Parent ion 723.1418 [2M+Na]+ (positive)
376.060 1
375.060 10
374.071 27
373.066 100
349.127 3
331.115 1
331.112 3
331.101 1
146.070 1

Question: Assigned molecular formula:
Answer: C16H18N2O3S2
Question: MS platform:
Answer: Bruker timsTOF Pro 2
Question: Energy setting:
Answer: 60 eV
Question: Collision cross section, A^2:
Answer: 252.3
